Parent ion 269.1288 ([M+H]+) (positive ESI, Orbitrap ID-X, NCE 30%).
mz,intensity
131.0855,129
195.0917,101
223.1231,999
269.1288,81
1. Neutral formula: C16H16N2O2
2. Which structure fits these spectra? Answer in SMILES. c1cc(C(=O)O)nc(N2CCC(c3ccccc3)C2)c1
